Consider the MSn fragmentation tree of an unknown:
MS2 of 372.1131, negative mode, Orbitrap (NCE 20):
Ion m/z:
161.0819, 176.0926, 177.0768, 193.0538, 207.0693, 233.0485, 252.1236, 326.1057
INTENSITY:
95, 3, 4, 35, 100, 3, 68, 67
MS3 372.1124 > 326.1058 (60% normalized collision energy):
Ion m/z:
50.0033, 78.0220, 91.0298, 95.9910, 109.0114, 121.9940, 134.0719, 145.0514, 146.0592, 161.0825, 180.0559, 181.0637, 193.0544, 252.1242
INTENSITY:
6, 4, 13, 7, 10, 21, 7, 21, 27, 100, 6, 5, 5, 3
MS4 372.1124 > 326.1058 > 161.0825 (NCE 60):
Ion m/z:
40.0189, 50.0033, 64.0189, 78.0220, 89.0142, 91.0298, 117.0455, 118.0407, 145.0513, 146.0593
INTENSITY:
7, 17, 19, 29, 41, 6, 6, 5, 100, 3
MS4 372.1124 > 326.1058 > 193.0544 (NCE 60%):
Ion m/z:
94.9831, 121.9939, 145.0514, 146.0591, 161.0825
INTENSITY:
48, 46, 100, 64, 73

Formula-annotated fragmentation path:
C17H18N5O3S- -(CH2O2)-> C16H16N5OS- -(C8H7NOS)-> C8H9N4-
C17H18N5O3S- -(CH2O2)-> C16H16N5OS- -(C8H7NO)-> C8H9N4S-
State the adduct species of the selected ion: [M+HCOO]-. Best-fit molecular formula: C16H17N5OS. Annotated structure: c1cc(SCC(=O)Nc2ccccc2)nn2c(C(C)C)nnc12.
